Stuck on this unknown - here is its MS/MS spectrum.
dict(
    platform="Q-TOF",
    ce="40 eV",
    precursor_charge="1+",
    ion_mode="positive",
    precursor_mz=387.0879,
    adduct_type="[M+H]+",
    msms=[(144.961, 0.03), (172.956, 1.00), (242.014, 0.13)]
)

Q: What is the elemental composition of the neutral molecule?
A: C17H20Cl2N2O4
Q: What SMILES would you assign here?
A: COC(=O)C(C)CNC(=O)C1CCCN1C(=O)c1cc(Cl)cc(Cl)c1
